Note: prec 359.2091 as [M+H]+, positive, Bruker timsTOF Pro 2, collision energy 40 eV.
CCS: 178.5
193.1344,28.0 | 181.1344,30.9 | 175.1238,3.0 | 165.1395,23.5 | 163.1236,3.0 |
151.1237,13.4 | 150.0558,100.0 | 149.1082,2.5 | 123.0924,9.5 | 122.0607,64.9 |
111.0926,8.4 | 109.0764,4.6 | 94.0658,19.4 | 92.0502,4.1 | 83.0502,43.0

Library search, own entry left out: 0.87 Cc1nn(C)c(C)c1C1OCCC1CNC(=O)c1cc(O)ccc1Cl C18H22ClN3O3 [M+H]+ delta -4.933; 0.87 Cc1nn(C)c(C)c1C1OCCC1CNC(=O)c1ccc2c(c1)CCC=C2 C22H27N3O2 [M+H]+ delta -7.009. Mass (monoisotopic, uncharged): 358.2005. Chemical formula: C19H26N4O3. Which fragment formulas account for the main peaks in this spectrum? 193.1344 C11H17N2O+, 181.1344 C10H17N2O+, 150.0558 C8H8NO2+, 122.0607 C7H8NO+, 83.0502 C5H7O+. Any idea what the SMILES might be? Cc1ccn(CC(=O)NCC2CCOC2c2c(C)nn(C)c2C)c(=O)c1.
